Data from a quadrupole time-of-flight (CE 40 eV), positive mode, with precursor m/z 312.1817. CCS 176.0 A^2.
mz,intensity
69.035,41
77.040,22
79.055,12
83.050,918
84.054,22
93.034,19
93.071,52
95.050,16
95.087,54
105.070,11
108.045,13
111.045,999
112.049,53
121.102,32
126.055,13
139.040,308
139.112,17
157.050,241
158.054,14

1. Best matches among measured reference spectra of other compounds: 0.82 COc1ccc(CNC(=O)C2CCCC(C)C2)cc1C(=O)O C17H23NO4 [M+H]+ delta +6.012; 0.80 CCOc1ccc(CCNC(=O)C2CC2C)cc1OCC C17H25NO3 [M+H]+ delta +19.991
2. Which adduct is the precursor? [M+H]+
3. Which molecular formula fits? C16H25NO5
4. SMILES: CC1(CNC(=O)C2=CC(O)C(O)C(O)C2)CCOC1C1CC1
